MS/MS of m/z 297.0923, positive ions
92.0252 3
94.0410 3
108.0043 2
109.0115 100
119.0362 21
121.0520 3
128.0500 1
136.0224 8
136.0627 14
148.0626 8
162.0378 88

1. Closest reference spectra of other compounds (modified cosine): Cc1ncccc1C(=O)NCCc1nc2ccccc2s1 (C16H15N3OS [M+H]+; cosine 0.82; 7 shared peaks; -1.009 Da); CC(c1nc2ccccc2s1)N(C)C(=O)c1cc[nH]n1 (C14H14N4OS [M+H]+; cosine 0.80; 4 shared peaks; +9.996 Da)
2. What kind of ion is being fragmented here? [M+H]+
3. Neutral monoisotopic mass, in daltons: 296.0844
4. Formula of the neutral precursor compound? C14H12N6S
5. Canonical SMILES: c1ccc2sc(CCNc3ncnc4nc[nH]c34)nc2c1
6. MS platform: Bruker timsTOF Pro 2
7. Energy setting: 60 eV
8. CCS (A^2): 165.6
